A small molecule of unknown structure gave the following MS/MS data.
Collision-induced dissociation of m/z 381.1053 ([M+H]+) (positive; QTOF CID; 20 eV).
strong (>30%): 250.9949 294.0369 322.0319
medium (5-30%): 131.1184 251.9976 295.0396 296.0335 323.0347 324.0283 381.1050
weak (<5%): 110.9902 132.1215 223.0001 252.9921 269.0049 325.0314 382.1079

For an [M+H]+ ion, the uncharged species has mass 381.1053 - 1.0073 = 380.0980 Da.
Of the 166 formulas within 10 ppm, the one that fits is C16H20N4O3S2 (+0.9 ppm, RDBE 9).
Peak-by-peak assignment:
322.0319 C13H12N3O3S2+, loss of C3H9N
294.0369 C12H12N3O2S2+, loss of C4H9NO
250.9949 C10H7N2O2S2+, loss of C6H14N2O
223.0001 C9H7N2OS2+, loss of C7H14N2O2
131.1184 C6H15N2O+, loss of C10H6N2O2S2
Product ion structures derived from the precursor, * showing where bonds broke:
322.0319 *C(=O)CN(C)C(=O)Cc1csc(NC(=O)c2cccs2)n1
294.0369 *CN(C)C(=O)Cc1csc(NC(=O)c2cccs2)n1
250.9949 *C(=O)Cc1csc(NC(=O)c2cccs2)n1
223.0001 *Cc1csc(NC(=O)c2cccs2)n1
Solution: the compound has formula C16H20N4O3S2 and SMILES CCCNC(=O)CN(C)C(=O)Cc1csc(NC(=O)c2cccs2)n1.
